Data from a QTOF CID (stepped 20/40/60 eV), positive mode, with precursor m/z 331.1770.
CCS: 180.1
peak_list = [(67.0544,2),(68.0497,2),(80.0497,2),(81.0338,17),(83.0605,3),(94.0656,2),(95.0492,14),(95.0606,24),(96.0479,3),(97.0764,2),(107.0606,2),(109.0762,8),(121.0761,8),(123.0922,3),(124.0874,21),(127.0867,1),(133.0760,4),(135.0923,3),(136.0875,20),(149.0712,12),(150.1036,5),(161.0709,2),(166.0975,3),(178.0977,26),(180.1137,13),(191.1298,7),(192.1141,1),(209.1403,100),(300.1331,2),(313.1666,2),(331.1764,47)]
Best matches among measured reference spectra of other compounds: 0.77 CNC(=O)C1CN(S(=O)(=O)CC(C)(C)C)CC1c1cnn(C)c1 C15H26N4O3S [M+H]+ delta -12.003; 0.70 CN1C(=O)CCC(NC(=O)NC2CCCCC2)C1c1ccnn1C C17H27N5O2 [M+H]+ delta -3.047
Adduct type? [M+H]+
Possible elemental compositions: C10H22N10OS (-0.5 ppm), C17H22N4O3 (+1.6 ppm), C13H26F3N2O2P (+4.0 ppm), C14H28F2O4S (+6.3 ppm), C10H27N4O6P (+8.8 ppm); 39 CHNOPSFCl formulas within 10 ppm
What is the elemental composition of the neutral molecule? C17H22N4O3
Precursor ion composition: C17H23N4O3+
Top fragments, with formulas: 209.1403 C10H17N4O+, 180.1137 C9H14N3O+, 178.0977 C9H12N3O+, 136.0875 C7H10N3+, 124.0874 C6H10N3+, 95.0606 C5H7N2+, 95.0492 C6H7O+, 81.0338 C5H5O+
SMILES: CNC(=O)C1CN(C(=O)CCc2ccoc2)CC1c1cnn(C)c1
